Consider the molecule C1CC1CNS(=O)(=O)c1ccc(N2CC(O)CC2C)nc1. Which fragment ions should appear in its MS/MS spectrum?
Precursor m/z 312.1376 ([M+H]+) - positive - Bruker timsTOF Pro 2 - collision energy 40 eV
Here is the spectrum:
136.0638:18 153.0665:10 157.0074:12 160.1001:37 174.0340:19 177.1031:10 186.0339:32 198.0340:18 211.0455:8 216.0442:79 240.0807:100 252.0808:10 258.0915:13 270.0913:32 294.1286:30 312.1388:8
CCS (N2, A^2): 179.9
